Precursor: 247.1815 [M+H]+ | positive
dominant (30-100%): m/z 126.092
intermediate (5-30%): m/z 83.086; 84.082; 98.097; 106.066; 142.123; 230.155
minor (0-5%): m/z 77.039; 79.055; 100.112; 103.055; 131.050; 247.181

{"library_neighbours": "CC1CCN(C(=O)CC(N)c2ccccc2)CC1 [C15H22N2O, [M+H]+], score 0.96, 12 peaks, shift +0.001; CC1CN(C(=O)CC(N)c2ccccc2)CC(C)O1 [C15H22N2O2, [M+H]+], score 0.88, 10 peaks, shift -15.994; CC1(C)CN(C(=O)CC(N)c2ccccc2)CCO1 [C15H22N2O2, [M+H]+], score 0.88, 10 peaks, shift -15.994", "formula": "C15H22N2O", "fragments": "230.155 C15H20NO+; 142.123 C8H16NO+; 126.092 C7H12NO+; 106.066 C7H8N+; 98.097 C6H12N+; 84.082 C5H10N+; 83.086 C6H11+", "smiles": "CC1CCCN(C(=O)CC(N)c2ccccc2)C1", "instrument": "Bruker timsTOF Pro 2", "collision_energy": "20/40/60 eV combined", "ccs": "162.0"}
